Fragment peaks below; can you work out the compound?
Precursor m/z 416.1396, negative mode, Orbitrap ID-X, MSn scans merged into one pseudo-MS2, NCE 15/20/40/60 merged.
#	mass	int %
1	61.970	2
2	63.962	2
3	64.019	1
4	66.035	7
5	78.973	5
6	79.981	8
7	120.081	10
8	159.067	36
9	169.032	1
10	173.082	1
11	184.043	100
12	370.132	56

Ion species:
[M+HCOO]-
Candidate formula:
C18H21N5O2S
Proposed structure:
Cc1ccc(C)c(S(=O)(=O)NCCNc2ccc(-n3cccc3)nn2)c1
